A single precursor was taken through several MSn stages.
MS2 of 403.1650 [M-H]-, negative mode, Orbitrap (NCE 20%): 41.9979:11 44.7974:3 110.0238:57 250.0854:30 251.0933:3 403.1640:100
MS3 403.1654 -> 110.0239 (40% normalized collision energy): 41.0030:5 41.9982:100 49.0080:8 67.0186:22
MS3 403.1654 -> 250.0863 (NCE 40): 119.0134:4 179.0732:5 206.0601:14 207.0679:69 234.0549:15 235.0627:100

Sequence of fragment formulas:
C24H23N2O4- -(C19H19NO2)-> C5H4NO2-
C24H23N2O4- -(C8H11NO2)-> C16H12NO2-
1. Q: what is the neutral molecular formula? C24H24N2O4
2. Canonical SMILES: CCOc1ccc(C(CNC(=O)c2ccco2)c2c[nH]c3ccccc23)cc1OC
